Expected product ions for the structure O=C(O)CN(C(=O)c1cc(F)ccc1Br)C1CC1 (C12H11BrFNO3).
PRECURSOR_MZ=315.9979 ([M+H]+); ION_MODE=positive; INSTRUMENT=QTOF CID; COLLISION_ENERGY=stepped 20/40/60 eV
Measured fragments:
msms:
- mz: 94.022
  intensity: 10.8
  label: "C6H3F+"
- mz: 172.941
  intensity: 37.9
  label: "C6H3BrF+"
- mz: 200.936
  intensity: 100.0
  label: "C7H3BrFO+"
CCS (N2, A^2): 153.2
